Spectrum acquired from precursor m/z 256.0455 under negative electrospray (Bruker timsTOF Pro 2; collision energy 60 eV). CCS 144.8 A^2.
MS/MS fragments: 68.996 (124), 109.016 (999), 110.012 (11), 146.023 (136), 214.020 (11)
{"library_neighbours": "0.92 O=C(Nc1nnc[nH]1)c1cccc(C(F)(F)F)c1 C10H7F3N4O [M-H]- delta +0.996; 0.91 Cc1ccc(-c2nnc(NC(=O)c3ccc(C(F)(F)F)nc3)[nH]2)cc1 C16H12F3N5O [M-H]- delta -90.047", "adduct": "[M-H]-", "candidate_formulas": "C9H6F3N5O (+1.3 ppm), C11H15NO2S2 (-6.4 ppm), C8H10F3NO5 (+6.5 ppm), C14H11NO2S (+6.7 ppm), C9H9F2N5S (-7.4 ppm); 22 CHNOPSFCl formulas within 10 ppm", "formula": "C9H6F3N5O", "groups": "amide, pyridine, trifluoromethyl", "smiles": "O=C(Nc1nnc[nH]1)c1ccc(C(F)(F)F)nc1"}
